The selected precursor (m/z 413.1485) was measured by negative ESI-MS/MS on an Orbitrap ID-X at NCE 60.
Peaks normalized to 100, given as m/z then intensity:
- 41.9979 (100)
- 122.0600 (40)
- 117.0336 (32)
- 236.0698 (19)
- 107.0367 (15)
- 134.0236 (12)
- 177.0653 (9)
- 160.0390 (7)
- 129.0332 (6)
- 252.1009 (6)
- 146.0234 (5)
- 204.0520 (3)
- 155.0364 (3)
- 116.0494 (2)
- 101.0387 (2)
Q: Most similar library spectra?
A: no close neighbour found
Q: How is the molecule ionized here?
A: [M-H]-
Q: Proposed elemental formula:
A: C25H22N2O4
Q: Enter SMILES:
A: COc1cccc(NC(=O)C(Cc2ccccc2)NC(=O)c2cc3ccccc3o2)c1
Q: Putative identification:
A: EiM08-08779
